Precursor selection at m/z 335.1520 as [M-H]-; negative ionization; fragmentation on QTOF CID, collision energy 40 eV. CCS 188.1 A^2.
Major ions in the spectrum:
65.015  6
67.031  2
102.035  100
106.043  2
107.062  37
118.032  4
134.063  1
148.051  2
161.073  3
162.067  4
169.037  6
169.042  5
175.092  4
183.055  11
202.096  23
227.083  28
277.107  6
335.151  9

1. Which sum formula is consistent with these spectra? C19H20N4O2
2. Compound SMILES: N#Cc1cccc(C2(NC(=O)c3cnn(C4CC4)c3)CCOCC2)c1
